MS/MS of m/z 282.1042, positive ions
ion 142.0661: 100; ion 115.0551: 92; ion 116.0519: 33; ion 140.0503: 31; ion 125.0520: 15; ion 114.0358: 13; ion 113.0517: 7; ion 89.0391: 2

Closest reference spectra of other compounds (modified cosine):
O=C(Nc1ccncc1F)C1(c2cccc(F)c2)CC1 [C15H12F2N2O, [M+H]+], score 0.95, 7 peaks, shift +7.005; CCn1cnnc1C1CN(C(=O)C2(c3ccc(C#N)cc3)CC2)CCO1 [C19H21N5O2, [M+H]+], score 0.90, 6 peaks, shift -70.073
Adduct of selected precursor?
[M+H]+
Candidate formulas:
C10H20ClN3O2S (+1.6 ppm), C16H12FN3O (+1.7 ppm), C15H17ClFNO (-4.8 ppm), C19H11N3 (+5.8 ppm), C9H9F2N9 (+7.2 ppm); 24 CHNOPSFCl formulas within 10 ppm
Which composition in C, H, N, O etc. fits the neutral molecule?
C16H12FN3O
What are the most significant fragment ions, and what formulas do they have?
125.0520 C6H6FN2+, 113.0517 C5H6FN2+
Which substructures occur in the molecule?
amide; nitrile; benzene ring; pyridine; aryl fluoride
Molecular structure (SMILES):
N#Cc1ccc(C2(C(=O)Nc3ccncc3F)CC2)cc1
Instrument:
Bruker timsTOF Pro 2
Energy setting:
40 eV
CCS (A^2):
169.3
